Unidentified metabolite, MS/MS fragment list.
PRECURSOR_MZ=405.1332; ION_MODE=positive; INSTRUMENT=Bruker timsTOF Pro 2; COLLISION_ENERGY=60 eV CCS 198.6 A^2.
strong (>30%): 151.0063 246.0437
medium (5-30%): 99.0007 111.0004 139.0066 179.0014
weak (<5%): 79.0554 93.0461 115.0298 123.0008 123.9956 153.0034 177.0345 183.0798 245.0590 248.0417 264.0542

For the [M+H]+ case the neutral comes to 405.1332 - 1.0073 = 404.1259 Da.
182 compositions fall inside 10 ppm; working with C19H21ClN4O4 (+2.0 ppm; RDBE 11).
Fragment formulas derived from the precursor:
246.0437 C12H9ClN3O+, loss of C7H13NO3
111.0004 C6H4Cl+, loss of C13H18N4O4
On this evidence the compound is 2-{4-[1-(2-chlorophenyl)-5-cyclopropyl-1H-1,2,4-triazole-3-amido]oxan-4-yl}acetic acid (C19H21ClN4O4), SMILES c1cccc(Cl)c1-n1nc(C(=O)NC2(CC(=O)O)CCOCC2)nc1C1CC1.
